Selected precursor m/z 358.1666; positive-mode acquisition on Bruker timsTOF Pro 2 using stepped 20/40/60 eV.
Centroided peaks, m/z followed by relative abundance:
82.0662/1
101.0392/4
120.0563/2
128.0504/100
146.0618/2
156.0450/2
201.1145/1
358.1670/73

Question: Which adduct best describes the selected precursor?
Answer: [M+H]+
Question: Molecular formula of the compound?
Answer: C21H19N5O
Question: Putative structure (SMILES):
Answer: O=C(c1ccc2ccccc2n1)N1CCC(c2nnc3ccccn23)CC1
Question: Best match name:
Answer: 2-(4-{[1,2,4]triazolo[4,3-a]pyridin-3-yl}piperidine-1-carbonyl)quinoline
